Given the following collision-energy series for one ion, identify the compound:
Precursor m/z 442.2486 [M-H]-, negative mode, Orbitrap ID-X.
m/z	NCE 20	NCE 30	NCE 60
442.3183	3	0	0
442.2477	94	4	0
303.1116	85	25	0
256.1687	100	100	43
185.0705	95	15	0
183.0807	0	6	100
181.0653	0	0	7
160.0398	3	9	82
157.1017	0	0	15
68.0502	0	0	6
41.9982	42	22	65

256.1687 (C17H22NO-) rules the low-energy spectrum, and 183.0807 (C13H11O-) rules the high-energy one.
Q: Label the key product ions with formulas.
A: 303.1116 C19H15N2O2-; 256.1687 C17H22NO-; 185.0705 C11H9N2O-; 183.0807 C13H11O-; 160.0398 C9H6NO2-; 157.1017 C12H13-; 41.9982 CNO-
Q: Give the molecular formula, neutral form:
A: C28H33N3O2
Q: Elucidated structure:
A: CCCCN1C(=O)c2ccccc2C(C(=O)NCCc2c[nH]c3ccccc23)C12CCCC2
Q: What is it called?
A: EiM08-30567
